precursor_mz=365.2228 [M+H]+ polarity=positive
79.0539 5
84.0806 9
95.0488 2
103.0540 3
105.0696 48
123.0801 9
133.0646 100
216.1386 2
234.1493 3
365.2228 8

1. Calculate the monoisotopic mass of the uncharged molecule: 364.2151
2. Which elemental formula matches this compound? C23H28N2O2
3. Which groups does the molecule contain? amide, benzene ring, pyrrolidine
4. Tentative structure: Cc1cccc(C(=O)NC2(C)CCN(C(=O)c3cccc(C)c3C)C2)c1C
5. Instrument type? Orbitrap ID-X
6. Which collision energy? stepped or merged NCE 20/30/60
